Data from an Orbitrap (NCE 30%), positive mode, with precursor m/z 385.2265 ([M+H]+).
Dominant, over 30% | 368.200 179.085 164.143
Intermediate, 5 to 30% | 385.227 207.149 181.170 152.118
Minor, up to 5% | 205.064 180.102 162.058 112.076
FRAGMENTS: 368.200 C18H30N3O3S+; 207.149 C12H19N2O+; 181.170 C11H21N2+; 179.085 C6H15N2O2S+; 164.143 C11H18N+
FORMULA: C18H32N4O3S
GROUPS: primary amine, sulfonamide, urea, pyrrolidine
SMILES: CS(=O)(=O)N1CCCC1CNC(=O)NCC1(N)C2CC3CC(C2)CC1C3
